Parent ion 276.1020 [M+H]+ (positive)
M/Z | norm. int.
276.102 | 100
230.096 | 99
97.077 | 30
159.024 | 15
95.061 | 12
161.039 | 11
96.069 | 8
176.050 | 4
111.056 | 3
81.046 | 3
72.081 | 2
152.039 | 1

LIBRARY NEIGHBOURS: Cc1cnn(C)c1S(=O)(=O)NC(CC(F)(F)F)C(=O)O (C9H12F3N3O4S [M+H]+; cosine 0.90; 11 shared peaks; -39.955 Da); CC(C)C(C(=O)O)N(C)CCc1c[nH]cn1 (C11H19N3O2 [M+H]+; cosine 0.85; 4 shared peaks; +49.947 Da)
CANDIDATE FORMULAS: C18H13NO2 (+0.3 ppm), C10H17N3O4S (+2.7 ppm), C12H19Cl2N3 (-3.2 ppm), C11H18NO5P (+9.0 ppm); 32 CHNOPSFCl formulas within 10 ppm
FORMULA: C10H17N3O4S
SMILES: O=C(O)C(NS(=O)(=O)c1c(C)cnn1C)C(C)C
NAME: 2-(1,4-dimethyl-1H-pyrazole-5-sulfonamido)-3-methylbutanoic acid
INSTRUMENT: Bruker timsTOF Pro 2
COLLISION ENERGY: stepped 20/40/60 eV
CCS: 157.2
